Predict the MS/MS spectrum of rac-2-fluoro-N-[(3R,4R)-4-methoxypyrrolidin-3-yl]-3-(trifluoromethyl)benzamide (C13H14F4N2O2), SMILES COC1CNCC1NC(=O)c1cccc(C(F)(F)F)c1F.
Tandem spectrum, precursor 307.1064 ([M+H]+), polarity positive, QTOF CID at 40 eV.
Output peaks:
m/z: 68.050,122.072,152.082,163.017,177.032,191.012,208.039,231.055
RA: 0.98,0.02,0.05,0.08,0.02,1.00,0.11,0.03
Collision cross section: 167.0
